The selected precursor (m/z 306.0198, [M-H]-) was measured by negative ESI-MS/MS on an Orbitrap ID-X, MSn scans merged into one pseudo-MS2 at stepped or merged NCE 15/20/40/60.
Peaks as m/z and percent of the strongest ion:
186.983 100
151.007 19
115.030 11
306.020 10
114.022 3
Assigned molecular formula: C14H11Cl2N3O. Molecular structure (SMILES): O=C(NN=Cc1cccc(Cl)c1Cl)Nc1ccccc1. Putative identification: 2,3-dichlorobenzaldehyde N-phenylsemicarbazone.
